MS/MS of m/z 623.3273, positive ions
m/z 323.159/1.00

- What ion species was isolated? [2M+Na]+
- Monoisotopic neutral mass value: 300.1685
- Which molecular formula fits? C14H24N2O5
- Rings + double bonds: 4
- Instrument: Bruker timsTOF Pro 2
- CE: 20 eV
- Collision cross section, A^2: 237.9
